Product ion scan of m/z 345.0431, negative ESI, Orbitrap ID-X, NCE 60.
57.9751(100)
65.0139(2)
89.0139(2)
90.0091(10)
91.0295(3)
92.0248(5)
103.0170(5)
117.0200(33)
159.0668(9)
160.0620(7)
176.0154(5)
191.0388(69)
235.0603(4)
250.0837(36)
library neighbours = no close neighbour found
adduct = [M+Cl]-
candidate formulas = C13H20Cl2O4 (-0.5 ppm), C15H11ClN6 (+1.1 ppm), C12H20ClFN2S2 (-1.1 ppm), C12H11F5N2O2 (-1.2 ppm), C13H10N8S (-3.9 ppm); 35 CHNOPSFCl formulas within 5 ppm
formula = C13H10N8S
smiles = n1cc(C#N)c(N)nc1Sc1nnc(-c2ccncc2)n1C
